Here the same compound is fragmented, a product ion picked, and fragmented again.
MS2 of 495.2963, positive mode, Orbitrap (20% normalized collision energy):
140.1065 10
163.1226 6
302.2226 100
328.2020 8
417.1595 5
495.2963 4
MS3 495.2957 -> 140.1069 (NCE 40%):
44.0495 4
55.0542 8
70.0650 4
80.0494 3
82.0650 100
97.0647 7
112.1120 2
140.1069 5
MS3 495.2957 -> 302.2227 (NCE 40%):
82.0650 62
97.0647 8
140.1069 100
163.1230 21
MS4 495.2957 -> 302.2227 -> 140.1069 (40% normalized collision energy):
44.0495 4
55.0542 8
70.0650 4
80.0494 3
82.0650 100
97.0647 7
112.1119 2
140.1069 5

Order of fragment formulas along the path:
C28H39N4O4+ -(C20H25N3O3)-> C8H14NO+
C28H39N4O4+ -(C10H11NO3)-> C18H28N3O+ -(C10H14N2)-> C8H14NO+
1. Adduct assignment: [M+H]+
2. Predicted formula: C28H38N4O4
3. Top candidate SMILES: CCOC(=O)c1c(C)[nH]c(C(=O)N2CCC(C(C)C(=O)N3CCN(c4ccccc4)CC3)CC2)c1C
